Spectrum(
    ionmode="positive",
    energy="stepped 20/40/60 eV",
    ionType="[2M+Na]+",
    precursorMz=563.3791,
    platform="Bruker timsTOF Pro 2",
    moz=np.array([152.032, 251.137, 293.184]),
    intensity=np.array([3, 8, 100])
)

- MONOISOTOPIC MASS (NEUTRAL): 270.1943
- Give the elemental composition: C14H26N2O3
- Annotated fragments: 293.184 C14H26N2NaO3+, 251.137 C11H20N2NaO3+, 152.032 C5H7NNaO3+
- Compound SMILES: CC(C)OC(=O)CCCNC(=O)N1CCCCCC1
